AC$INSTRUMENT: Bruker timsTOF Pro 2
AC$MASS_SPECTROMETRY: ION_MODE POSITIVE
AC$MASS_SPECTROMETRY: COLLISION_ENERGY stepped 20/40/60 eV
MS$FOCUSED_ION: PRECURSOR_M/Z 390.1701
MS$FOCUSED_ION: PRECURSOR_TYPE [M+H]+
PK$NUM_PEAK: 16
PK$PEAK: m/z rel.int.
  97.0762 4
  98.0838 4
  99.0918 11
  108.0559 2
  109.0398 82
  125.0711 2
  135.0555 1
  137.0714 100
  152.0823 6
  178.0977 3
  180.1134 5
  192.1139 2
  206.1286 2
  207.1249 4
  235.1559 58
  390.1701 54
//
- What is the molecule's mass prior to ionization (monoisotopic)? 389.1619
- Best-matching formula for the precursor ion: C19H25ClN5O2+
- m/z 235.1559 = C12H19N4O+
- What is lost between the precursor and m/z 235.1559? C7H6ClNO
- Anyone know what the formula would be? C19H24ClN5O2
- Anyone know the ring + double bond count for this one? 10
- Substructures: amide; tertiary amine; benzene ring; piperazine; pyrazole; aryl chloride
- Please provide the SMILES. CCn1nc(C)cc1C(=O)N1CCN(CC(=O)Nc2ccccc2Cl)CC1
- Identify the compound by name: N-(2-chlorophenyl)-2-[4-(1-ethyl-3-methyl-1H-pyrazole-5-carbonyl)piperazin-1-yl]acetamide
